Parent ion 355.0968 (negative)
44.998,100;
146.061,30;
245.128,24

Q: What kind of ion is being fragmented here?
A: [M+HCOO]-
Q: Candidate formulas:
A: C12H20F2N2OS2 (+0.3 ppm), C14H18N2O4S (-0.4 ppm), C8H17F3N2O7 (-0.6 ppm), C8H19N6O3PS (+2.9 ppm), C9H13F3N6O3 (-4.9 ppm); 27 CHNOPSFCl formulas within 5 ppm
Q: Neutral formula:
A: C14H18N2O4S
Q: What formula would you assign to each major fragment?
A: 146.061 C9H8NO-
Q: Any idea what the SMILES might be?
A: c1cc(C(=O)NCC(C)C)cc(N2C(=O)CCS2(=O)=O)c1
Q: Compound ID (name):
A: 3-(1,1-dioxido-3-oxo-2-isothiazolidinyl)-N-isobutylbenzamide
Q: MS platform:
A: Orbitrap ID-X
Q: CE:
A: NCE 60%
